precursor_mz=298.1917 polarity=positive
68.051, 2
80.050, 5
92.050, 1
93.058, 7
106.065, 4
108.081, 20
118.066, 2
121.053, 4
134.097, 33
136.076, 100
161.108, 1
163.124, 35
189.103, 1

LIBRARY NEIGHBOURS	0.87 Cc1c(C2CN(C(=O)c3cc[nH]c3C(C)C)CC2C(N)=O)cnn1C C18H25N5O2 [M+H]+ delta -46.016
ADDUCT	[M+H]+
FORMULA	C18H23N3O
PRECURSOR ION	C18H24N3O+
FRAGMENTS	163.124 C10H15N2+, 136.076 C8H10NO+, 134.097 C9H12N+, 121.053 C7H7NO+, 108.081 C7H10N+, 106.065 C7H8N+, 93.058 C6H7N+, 80.050 C5H6N+
SMILES	CC(C)c1[nH]ccc1C(=O)N1CCCC(c2ccccn2)C1
INSTRUMENT	Bruker timsTOF Pro 2
COLLISION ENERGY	40 eV
CCS	168.6
